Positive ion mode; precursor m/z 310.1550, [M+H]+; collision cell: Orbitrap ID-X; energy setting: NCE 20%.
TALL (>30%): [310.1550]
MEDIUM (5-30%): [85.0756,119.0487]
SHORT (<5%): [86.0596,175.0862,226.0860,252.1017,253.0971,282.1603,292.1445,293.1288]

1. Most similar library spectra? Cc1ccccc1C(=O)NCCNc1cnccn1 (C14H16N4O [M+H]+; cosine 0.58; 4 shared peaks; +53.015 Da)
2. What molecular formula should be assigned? C18H19N3O2
3. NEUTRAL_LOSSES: H2O (water) to 292.1445
4. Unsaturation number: 11
5. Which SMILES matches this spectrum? Cc1ccc(-c2cc(N3CCN(C)CC3)c(C#N)c(=O)o2)cc1
